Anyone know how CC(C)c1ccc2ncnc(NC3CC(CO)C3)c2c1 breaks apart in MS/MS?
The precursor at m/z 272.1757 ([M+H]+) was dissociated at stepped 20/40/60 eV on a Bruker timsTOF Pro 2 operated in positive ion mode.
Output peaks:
strong (>30%): 272.177 [C16H22N3O+]
medium (5-30%): 171.090 [C11H11N2+] 172.088 [C10H10N3+] 173.095 188.119 [C11H14N3+] 198.103 [C12H12N3+] 214.134 [C13H16N3+]
weak (<5%): 145.065 155.061 [C10H7N2+] 156.068 [C10H8N2+] 187.123 200.119 [C12H14N3+]
CCS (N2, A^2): 168.1
